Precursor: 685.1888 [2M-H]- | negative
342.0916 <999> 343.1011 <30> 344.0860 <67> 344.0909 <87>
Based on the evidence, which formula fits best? C19H18ClNO3. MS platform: Bruker timsTOF Pro 2. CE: 20 eV. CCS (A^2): 259.3.
